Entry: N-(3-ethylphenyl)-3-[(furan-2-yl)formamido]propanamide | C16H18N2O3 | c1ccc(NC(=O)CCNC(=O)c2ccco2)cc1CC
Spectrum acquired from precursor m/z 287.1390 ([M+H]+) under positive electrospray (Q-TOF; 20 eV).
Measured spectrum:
+++ (over 30%):
124.040 [C6H6NO2+], 166.050 [C8H8NO3+]
++ (5 to 30%):
95.013 [C5H3O2+], 176.107 [C11H14NO+]
+ (up to 5%):
112.039 [C5H6NO2+], 158.096 [C11H12N+]
